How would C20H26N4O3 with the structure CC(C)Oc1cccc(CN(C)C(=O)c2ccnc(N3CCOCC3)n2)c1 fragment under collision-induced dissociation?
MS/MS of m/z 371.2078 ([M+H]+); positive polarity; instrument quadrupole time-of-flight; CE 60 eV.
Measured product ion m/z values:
77.039 (34, C6H5+), 79.055 (13, C6H7+), 107.049 (100, C7H7O+), 122.072 (2, C6H8N3+)
CCS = 190.7
